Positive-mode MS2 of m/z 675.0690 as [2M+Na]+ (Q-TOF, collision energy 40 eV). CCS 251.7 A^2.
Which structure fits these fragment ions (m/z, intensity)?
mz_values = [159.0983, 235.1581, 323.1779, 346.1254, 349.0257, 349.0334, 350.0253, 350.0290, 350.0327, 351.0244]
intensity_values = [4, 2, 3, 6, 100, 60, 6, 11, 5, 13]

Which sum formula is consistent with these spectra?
C13H14N2O4S2
Can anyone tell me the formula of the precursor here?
C26H28N4NaO8S4+
